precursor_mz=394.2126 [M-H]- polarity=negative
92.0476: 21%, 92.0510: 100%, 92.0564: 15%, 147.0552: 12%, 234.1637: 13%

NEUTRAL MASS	395.2209
FORMULA	C23H29N3O3
FRAGMENTS	147.0552 C8H7N2O-; 92.0510 C6H6N-
NAME	N-(4-{[2-(diethylamino)ethyl]carbamoyl}phenyl)-3,4-dihydro-1H-2-benzopyran-1-carboxamide
SMILES	CCN(CC)CCNC(=O)c1ccc(NC(=O)C2OCCc3ccccc32)cc1
INSTRUMENT	Bruker timsTOF Pro 2
COLLISION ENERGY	60 eV
CCS	214.2
